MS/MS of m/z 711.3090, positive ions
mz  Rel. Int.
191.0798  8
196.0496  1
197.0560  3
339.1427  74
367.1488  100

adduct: [2M+Na]+
formula: C16H20N6O3
smiles: CC(NC(=O)Cn1nnc(-c2ccccc2)n1)C(=O)N1CCOCC1
instrument: Bruker timsTOF Pro 2
collision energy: stepped 20/40/60 eV
ccs: 256.8
